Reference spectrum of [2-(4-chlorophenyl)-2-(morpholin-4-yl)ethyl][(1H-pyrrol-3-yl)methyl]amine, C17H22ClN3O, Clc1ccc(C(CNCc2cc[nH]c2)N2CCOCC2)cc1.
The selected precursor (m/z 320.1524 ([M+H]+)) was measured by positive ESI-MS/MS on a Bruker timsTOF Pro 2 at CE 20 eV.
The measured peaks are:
above 30% of base peak | 80.050 [C5H6N+], 204.058 [C12H11ClN+], 233.084 [C13H14ClN2+], 241.110 [C12H18ClN2O+]
5-30% | 88.076 [C4H10NO+], 154.043 [C8H9ClN+], 216.058 [C13H11ClN+], 224.085 [C12H15ClNO+], 320.151 [C17H23ClN3O+]
below 5% | 190.043 [C11H9ClN+]
CCS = 250.9
